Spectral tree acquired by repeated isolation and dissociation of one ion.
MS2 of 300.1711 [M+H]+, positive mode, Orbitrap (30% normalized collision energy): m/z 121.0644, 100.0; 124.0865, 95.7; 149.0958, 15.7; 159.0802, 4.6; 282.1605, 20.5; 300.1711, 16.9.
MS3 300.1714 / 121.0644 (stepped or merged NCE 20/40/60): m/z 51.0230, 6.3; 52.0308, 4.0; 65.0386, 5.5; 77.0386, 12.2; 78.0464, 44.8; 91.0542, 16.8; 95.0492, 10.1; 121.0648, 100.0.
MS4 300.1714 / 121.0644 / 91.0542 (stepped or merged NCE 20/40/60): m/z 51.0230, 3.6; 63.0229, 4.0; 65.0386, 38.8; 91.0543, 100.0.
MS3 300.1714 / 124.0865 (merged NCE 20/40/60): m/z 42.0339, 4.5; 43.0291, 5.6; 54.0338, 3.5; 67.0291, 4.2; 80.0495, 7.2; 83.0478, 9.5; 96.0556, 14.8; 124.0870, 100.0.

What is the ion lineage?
C17H22N3O2+, minus C9H13N3O gives C8H9O+, minus CH2O gives C7H7+
C17H22N3O2+, minus C11H12O2 gives C6H10N3+
FORMULA: C17H21N3O2
SMILES: COc1ccc(CC(C)C(=O)Nc2cc(C3CC3)[nH]n2)cc1
